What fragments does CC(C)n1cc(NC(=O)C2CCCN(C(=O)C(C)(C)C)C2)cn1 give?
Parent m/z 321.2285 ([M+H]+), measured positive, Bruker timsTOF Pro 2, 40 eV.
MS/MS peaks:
84.081:60[C5H10N+] 112.076:39[C6H10NO+] 126.103:54[C6H12N3+] 168.139:23[C10H18NO+] 177.114:100[C9H13N4+] 208.145:17[C11H18N3O+] 219.161:19[C12H19N4+] 237.172:15[C12H21N4O+]
